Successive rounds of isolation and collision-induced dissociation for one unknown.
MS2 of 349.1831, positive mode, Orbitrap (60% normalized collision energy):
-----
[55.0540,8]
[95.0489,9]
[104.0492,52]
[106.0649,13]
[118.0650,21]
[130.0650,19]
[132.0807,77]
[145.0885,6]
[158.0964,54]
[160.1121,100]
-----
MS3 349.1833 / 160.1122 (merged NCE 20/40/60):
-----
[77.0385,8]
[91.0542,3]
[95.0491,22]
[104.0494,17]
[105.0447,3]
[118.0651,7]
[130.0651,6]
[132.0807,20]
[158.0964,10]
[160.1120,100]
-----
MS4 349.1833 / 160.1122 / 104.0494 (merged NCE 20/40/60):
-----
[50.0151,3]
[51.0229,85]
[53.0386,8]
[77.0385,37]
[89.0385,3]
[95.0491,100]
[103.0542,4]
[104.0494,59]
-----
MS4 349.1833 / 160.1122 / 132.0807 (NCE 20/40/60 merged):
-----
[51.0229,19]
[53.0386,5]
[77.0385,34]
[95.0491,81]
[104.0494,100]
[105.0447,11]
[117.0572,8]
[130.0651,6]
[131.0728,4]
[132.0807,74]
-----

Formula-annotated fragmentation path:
C18H23F2N4O+, minus C7H9F2N3O gives C11H14N+, minus C4H8 gives C7H6N+
C18H23F2N4O+, minus C7H9F2N3O gives C11H14N+, minus C2H4 gives C9H10N+
1. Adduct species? [M+H]+
2. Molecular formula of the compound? C18H22F2N4O
3. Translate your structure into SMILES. CN(C(=O)c1ccnn1CC(F)F)C1CCCN(c2ccccc2)C1
